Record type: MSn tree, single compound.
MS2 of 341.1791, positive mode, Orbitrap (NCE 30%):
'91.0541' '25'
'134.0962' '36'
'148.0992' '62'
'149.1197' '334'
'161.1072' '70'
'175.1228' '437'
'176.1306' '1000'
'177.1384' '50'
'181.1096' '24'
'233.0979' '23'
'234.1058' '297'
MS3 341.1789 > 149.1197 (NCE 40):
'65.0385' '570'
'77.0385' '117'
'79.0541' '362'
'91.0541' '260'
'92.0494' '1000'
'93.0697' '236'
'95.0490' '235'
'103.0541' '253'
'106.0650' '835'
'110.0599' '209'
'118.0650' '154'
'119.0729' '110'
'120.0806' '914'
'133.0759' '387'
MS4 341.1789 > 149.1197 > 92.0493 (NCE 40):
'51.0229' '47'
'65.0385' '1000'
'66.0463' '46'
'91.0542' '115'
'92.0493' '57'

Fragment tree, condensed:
C19H25N4S+ -(C9H10N3S)-> C10H15N+
Adduct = [M+H]+
Formula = C19H24N4S
Smiles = CCN(CC)c1ccc(C=NNC(=S)NCc2ccccc2)cc1
